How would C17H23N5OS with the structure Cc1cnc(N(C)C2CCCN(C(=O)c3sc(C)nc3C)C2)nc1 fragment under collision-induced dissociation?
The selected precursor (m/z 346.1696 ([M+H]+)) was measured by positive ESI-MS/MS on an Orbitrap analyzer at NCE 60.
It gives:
| m/z | rel. int. |
| ---: | ---: |
| 70.9946 | 0.06 |
| 84.0803 | 0.03 |
| 112.0210 | 0.29 |
| 124.0865 | 0.03 |
| 140.0159 | 1.00 |
| 148.0865 | 0.06 |
